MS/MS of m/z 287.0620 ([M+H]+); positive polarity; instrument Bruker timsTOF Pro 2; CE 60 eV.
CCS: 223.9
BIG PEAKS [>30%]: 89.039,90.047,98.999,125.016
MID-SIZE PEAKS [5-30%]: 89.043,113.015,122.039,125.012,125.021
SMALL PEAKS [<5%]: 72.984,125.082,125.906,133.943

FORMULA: C12H15ClN2O2S
GROUPS: nitrile; sulfonamide; benzene ring; aryl chloride
SMILES: CCC(CC#N)NS(=O)(=O)c1ccc(Cl)cc1C
